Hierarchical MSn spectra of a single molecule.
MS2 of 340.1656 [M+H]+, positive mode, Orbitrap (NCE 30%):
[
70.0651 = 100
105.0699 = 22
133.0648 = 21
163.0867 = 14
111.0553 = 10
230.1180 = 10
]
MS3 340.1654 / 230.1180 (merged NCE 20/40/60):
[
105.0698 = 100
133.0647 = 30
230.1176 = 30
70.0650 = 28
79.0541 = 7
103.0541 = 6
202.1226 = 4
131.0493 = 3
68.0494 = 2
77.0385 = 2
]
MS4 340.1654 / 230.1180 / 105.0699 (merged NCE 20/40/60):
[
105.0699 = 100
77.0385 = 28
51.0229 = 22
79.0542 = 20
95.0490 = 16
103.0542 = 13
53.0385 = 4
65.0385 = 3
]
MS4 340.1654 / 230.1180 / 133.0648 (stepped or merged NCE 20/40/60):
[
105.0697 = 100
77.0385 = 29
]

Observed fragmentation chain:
C19H22N3O3+, minus C5H6N2O gives C14H16NO2+, minus C6H7NO2 gives C8H9+
C19H22N3O3+, minus C5H6N2O gives C14H16NO2+, minus C5H7NO gives C9H9O+
Question: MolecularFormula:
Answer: C19H21N3O3
Question: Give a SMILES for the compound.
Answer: Cc1ccc(OC2CCN(C(=O)C3Cc4ccccc4CO3)C2)nn1
